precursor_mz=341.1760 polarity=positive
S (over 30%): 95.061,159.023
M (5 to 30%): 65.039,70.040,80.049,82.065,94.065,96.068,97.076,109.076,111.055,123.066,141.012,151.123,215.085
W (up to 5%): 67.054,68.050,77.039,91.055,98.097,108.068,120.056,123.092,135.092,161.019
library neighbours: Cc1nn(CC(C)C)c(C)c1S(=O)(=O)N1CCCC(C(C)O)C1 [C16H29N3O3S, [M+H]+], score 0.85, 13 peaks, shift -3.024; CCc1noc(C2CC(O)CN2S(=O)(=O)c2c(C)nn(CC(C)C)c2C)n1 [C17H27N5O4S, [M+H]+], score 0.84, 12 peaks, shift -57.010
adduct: [M+H]+
candidate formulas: C14H24N6O2S (+1.7 ppm), C16H25ClN4O2 (+6.2 ppm), C15H33O2PS2 (+8.1 ppm); 45 CHNOPSFCl formulas within 10 ppm
formula: C14H24N6O2S
fragments: 215.085 C9H15N2O2S+, 151.123 C9H15N2+, 109.076 C6H9N2+, 97.076 C5H9N2+, 96.068 C5H8N2+, 95.061 C5H7N2+, 94.065 C6H8N+, 70.040 C2H4N3+
groups: sulfonamide; pyrazole
smiles: Cc1nn(CC(C)C)c(C)c1S(=O)(=O)NC(C)Cn1cncn1
instrument: Bruker timsTOF Pro 2
collision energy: 60 eV
ccs: 182.2
